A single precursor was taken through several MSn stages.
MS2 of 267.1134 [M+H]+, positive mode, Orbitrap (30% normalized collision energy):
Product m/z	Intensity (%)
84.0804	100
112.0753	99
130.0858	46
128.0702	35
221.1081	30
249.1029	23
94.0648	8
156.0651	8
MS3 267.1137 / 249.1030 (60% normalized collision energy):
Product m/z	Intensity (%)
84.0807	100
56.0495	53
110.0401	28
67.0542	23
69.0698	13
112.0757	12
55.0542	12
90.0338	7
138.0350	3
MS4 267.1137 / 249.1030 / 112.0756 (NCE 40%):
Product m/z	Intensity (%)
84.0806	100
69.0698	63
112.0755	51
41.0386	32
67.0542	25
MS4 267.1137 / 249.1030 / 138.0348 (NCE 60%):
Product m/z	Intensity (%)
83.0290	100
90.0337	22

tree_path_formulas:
C13H16FN2O3+, minus H2O gives C13H14FN2O2+, minus C7H4FNO gives C6H10NO+
C13H16FN2O3+, minus H2O gives C13H14FN2O2+, minus C6H9NO gives C7H5FNO+
Formula	C13H15FN2O3
Smiles	O=C(O)C1CCCN(C(=O)Nc2ccccc2F)C1
